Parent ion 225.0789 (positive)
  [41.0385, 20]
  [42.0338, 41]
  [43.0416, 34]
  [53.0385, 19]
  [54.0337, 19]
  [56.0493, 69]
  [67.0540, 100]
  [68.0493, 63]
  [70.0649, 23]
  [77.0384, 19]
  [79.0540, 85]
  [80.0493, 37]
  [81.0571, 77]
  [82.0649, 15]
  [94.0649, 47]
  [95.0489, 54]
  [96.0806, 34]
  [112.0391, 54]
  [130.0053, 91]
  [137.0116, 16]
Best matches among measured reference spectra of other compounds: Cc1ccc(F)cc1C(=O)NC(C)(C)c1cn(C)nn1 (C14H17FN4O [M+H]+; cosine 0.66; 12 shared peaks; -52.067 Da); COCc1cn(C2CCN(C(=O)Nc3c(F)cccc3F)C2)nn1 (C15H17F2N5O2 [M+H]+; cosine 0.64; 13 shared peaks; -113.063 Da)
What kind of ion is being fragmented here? [M+H]+
Neutral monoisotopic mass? 224.0716
Possible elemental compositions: C11H13ClN2O (-0.1 ppm), C10H13N2O2P (+0.7 ppm), C8H16O5S (-1.0 ppm), C6H10F2N4O3 (-2.1 ppm), C7H14FN2O3P (-4.4 ppm); 6 CHNOPSFCl formulas within 5 ppm
Formula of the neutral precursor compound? C11H13ClN2O
MS2 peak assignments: 130.0053 C5H5ClNO+; 95.0489 C6H7O+; 94.0649 C6H8N+; 81.0571 C5H7N+; 79.0540 C6H7+; 68.0493 C4H6N+; 67.0540 C5H7+; 56.0493 C3H6N+
Molecular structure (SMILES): Clc1ccc(OCC2CC3CC3N2)cn1
Name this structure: Ropanicant
Instrument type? Orbitrap ID-X
Energy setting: NCE 60%
